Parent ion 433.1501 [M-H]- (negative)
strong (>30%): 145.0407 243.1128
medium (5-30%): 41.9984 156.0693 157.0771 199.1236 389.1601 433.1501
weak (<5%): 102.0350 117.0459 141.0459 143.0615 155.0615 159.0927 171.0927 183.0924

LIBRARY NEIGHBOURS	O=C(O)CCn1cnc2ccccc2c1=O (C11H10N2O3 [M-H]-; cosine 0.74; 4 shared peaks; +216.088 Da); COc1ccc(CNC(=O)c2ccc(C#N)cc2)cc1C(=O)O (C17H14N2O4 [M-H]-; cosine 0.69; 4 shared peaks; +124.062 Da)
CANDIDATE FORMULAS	C17H31N4O3PS2 (-0.3 ppm), C19H26N6O2S2 (+3.5 ppm), C23H22N4O5 (-3.8 ppm), C14H24FN8O5P (-4.0 ppm), C18H28ClFN4O3S (+4.4 ppm); 106 CHNOPSFCl formulas within 5 ppm
FORMULA	C23H22N4O5
FRAGMENTS	243.1128 C14H15N2O2-, 145.0407 C8H5N2O-, 41.9984 CNO-
SMILES	O=C1N2c3ccccc3C(O)(CC(C(=O)O)n3cnc4ccccc4c3=O)C2NC1(C)C
NAME	Tryptoquivaline Q
INSTRUMENT	Orbitrap ID-X, MSn scans merged into one pseudo-MS2
COLLISION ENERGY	merged NCE 20/30/40/60
